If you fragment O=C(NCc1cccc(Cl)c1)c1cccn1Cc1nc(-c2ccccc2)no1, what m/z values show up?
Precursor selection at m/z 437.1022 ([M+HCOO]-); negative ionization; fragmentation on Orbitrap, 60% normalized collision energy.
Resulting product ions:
{"mz_array": [41.9980,44.9976,110.0240,66.0342,233.0473,111.0274],
 "intensity_array": [1.00,0.63,0.48,0.48,0.32,0.18],
 "assignment": ["CNO-","","","C4H4N-","",""]}
